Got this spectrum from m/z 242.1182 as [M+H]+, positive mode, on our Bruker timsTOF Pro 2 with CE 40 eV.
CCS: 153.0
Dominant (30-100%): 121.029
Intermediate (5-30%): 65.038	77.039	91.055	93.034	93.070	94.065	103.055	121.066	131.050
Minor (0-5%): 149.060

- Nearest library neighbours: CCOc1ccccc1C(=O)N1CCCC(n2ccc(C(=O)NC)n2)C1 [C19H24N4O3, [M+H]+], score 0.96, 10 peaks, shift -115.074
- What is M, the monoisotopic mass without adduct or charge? 241.1103
- Formula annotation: C15H15NO2
- Fragment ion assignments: 121.066 C8H9O+; 121.029 C7H5O2+; 93.034 C6H5O+
- Characteristic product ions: 77.039 = phenyl
- What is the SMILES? CCOc1ccccc1C(=O)Nc1ccccc1
- Compound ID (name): 2-ethoxy-N-phenylbenzamide
